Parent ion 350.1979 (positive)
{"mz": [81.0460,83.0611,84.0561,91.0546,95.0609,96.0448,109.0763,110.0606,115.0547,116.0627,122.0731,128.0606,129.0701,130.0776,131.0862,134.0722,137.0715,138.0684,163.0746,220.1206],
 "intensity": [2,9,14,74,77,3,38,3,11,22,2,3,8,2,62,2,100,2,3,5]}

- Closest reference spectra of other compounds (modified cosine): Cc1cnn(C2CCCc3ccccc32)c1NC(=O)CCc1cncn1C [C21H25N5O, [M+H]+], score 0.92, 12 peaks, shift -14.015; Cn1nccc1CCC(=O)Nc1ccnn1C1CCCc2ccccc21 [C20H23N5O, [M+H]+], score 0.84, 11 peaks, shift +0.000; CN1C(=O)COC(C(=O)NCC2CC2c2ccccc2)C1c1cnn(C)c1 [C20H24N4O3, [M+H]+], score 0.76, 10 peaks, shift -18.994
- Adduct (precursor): [M+H]+
- What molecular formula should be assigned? C20H23N5O
- MS2 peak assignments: 137.0715 C7H9N2O+, 131.0862 C10H11+, 109.0763 C6H9N2+, 95.0609 C5H7N2+, 91.0546 C7H7+
- Which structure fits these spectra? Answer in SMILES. Cn1cncc1CCC(=O)Nc1ccnn1C1CCCc2ccccc21
- Name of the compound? 3-(1-methyl-1H-imidazol-5-yl)-N-[1-(1,2,3,4-tetrahydronaphthalen-1-yl)-1H-pyrazol-5-yl]propanamide
- Instrument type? Bruker timsTOF Pro 2
- Energy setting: 60 eV
- CCS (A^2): 181.7
